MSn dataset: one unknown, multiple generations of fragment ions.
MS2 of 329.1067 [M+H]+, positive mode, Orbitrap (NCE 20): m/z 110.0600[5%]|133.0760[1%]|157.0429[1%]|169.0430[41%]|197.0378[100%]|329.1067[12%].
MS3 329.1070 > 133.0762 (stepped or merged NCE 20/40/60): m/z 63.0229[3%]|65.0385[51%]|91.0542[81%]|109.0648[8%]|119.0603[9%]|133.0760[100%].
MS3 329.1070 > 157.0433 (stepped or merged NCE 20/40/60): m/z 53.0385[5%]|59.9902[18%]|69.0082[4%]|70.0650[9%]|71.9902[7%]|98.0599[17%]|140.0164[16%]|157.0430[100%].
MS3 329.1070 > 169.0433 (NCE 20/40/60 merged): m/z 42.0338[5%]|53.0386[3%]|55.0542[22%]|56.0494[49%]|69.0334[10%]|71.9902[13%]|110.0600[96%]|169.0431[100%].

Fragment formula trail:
C16H17N4O2S+ -(C8H8N2O2S)-> C8H9N2+
C16H17N4O2S+ -(C10H8N2O)-> C6H9N2OS+
C16H17N4O2S+ -(C9H8N2O)-> C7H9N2OS+
1. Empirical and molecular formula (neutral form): C16H16N4O2S
2. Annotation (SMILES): Cc1ccc(-c2noc(CSc3nc(=O)c(C)c(C)[nH]3)n2)cc1
